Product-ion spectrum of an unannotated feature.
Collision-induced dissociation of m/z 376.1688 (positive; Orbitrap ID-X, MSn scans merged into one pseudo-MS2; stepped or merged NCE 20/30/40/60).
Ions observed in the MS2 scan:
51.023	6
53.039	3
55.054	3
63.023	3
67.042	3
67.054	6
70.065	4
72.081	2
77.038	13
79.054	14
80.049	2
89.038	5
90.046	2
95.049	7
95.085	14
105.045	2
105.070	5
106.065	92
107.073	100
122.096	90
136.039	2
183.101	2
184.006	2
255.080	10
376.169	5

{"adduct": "[M+H]+", "precursor_ion": "C19H26N3O3S+", "formula": "C19H25N3O3S", "rdbe": "9", "smiles": "Cc1cccc(NC(=O)c2[nH]c(C)c(S(=O)(=O)N3CCCC3)c2C)c1C", "name": "N-(2,3-DIMETHYLPHENYL)-3,5-DIMETHYL-4-(PYRROLIDINE-1-SULFONYL)-1H-PYRROLE-2-CARBOXAMIDE"}
